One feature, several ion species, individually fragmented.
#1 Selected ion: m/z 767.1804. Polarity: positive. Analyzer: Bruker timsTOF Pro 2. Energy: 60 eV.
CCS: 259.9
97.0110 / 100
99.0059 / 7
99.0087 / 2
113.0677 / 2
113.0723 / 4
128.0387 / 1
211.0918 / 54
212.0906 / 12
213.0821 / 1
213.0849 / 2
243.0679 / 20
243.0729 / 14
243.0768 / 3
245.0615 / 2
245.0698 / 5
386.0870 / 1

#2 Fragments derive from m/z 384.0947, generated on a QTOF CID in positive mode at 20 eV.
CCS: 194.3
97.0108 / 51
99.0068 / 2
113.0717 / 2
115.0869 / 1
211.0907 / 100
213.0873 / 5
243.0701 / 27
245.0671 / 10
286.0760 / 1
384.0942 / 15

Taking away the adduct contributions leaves 383.0866 from 767.1804 as [2M+H]+, 383.0874 from 384.0947 as [M+H]+.
Elemental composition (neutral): C17H19ClFN3O2S
Can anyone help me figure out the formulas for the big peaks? from the [2M+H]+ precursor, 113.0723 C5H9N2O+, 97.0110 C5H5S+
Best-matching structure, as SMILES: CCN(CC(=O)NCc1cccs1)CC(=O)Nc1cc(Cl)ccc1F
Compound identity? 2-({[(5-chloro-2-fluorophenyl)carbamoyl]methyl}(ethyl)amino)-N-[(thiophen-2-yl)methyl]acetamide
